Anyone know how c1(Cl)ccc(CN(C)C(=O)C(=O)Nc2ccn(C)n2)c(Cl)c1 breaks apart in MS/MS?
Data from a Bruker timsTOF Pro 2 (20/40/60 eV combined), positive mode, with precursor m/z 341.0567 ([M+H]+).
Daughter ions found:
| m/z | rel. int. | ion |
|---|---|---|
| 89.039 | 4 | C7H5+ |
| 96.056 | 2 | C4H6N3+ |
| 99.000 | 2 |  |
| 123.000 | 10 | C7H4Cl+ |
| 124.051 | 15 | C5H6N3O+ |
| 136.052 | 12 |  |
| 158.977 | 100 | C7H5Cl2+ |
| 256.041 | 4 |  |
| 282.020 | 8 |  |
| 341.057 | 9 | C14H15Cl2N4O2+ |
